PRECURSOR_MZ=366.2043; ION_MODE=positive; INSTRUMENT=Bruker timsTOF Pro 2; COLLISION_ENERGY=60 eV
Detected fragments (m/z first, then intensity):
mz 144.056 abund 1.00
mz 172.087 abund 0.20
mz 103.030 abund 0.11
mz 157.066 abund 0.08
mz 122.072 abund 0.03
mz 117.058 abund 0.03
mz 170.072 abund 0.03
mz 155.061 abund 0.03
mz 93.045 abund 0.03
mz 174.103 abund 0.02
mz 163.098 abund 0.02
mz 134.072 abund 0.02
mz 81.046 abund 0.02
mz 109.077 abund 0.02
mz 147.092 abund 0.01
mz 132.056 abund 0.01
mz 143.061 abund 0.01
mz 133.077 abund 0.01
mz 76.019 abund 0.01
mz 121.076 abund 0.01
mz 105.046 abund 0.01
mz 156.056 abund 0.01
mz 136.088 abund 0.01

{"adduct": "[M+H]+", "formula": "C19H23N7O", "smiles": "Cc1nc(C(=O)N(C)C)nc(N2CCC(Nc3ccc(C#N)cn3)C2)c1C"}
